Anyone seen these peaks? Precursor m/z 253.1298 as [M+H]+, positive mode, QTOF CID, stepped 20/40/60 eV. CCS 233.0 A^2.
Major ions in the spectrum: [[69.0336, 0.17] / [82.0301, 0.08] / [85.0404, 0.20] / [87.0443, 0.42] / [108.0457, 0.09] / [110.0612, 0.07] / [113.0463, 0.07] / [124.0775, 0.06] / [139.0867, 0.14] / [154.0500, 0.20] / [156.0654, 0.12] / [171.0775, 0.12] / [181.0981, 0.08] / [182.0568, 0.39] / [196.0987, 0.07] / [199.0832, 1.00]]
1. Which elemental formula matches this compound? C11H16N4O3
2. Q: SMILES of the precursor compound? CC=CCNC(=O)c1cn(C2COCC2O)nn1
